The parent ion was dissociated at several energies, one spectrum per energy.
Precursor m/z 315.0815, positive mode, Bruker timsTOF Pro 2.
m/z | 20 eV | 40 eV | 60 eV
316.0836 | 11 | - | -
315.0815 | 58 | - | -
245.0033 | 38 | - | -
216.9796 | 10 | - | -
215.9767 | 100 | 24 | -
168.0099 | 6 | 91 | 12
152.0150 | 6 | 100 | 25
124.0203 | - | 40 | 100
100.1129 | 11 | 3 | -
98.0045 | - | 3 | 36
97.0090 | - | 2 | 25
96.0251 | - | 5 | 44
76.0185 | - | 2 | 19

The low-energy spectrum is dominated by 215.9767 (C7H3FNO4S+), the high-energy spectrum by 124.0203 (C6H3FNO+).
Adduct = [M+H]+
Formula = C13H15FN2O4S
Smiles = CCC1(C)CN(S(=O)(=O)c2cc3oc(=O)[nH]c3cc2F)C1
